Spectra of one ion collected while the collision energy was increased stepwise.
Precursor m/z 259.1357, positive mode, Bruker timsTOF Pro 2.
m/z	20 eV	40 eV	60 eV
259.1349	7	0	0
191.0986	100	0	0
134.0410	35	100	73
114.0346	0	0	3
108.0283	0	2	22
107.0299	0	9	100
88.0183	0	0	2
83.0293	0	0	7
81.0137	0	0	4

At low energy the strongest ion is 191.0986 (C11H12FN2+), but at high energy 107.0299 (C7H4F+) outgrows it.
Q: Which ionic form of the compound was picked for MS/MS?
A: [M+H]+
Q: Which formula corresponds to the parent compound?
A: C14H15FN4
Q: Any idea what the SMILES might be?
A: C(#N)c1ccc(F)c(CNC(C)Cn2cccn2)c1
